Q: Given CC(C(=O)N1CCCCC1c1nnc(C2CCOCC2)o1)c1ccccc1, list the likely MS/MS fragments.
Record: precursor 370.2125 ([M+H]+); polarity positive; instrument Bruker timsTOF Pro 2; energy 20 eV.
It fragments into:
strong (>30%): 84.081 155.083 216.139 238.156 370.213
medium (5-30%): 105.071
weak (<5%): 109.077 287.139
